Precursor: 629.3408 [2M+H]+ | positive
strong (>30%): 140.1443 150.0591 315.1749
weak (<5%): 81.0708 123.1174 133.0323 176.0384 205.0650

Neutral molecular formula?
C15H26N2O3S
Label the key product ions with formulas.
150.0591 C5H12NO2S+, 140.1443 C9H18N+, 123.1174 C9H15+, 81.0708 C6H9+
Structure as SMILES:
O=C(NCC1CCCS1(=O)=O)NC1CC1C1CCCCC1
MS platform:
Bruker timsTOF Pro 2
Collision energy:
20/40/60 eV combined
Collision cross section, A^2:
246.4
